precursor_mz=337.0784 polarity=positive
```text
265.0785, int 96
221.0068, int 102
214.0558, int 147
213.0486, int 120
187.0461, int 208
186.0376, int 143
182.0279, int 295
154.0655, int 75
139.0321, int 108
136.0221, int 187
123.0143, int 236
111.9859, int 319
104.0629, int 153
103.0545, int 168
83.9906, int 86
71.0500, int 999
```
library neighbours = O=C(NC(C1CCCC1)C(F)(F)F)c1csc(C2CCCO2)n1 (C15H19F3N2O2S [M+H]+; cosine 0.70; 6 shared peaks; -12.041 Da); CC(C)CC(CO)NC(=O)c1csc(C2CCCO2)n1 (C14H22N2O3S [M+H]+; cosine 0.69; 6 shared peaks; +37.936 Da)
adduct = [M+H]+
candidate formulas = C16H17ClN2O2S (+3.6 ppm), C11H17FN4O3S2 (-4.4 ppm), C13H18ClF5S (-7.9 ppm); 110 CHNOPSFCl formulas within 10 ppm
formula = C16H17ClN2O2S
smiles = Cc1cc(Cl)cc(C)c1NC(=O)c1csc(C2CCCO2)n1
name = N-(4-chloro-2,6-dimethylphenyl)-2-(oxolan-2-yl)-1,3-thiazole-4-carboxamide
instrument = Bruker timsTOF Pro 2
collision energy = 60 eV
ccs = 177.8
